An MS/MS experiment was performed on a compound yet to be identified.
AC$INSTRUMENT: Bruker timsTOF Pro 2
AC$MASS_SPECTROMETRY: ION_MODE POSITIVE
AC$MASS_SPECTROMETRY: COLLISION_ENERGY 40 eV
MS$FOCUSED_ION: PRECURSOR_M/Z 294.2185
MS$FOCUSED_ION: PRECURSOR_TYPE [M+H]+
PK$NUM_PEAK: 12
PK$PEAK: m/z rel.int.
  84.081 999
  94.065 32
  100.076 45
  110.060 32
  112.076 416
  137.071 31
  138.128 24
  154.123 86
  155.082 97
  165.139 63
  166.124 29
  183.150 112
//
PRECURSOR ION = C16H28N3O2+
FRAGMENTS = 183.150 C10H19N2O+; 165.139 C10H17N2+; 155.082 C7H11N2O2+; 154.123 C9H16NO+; 112.076 C6H10NO+; 110.060 C6H8NO+; 100.076 C5H10NO+; 84.081 C5H10N+
DIAGNOSTIC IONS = 84.081 = tetrahydropyridinium (piperidine type)
FORMULA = C16H27N3O2
GROUPS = amide, urea, piperidine
SMILES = O=C(NCC1CC1)C1CCCN(C(=O)NCC2CCC2)C1
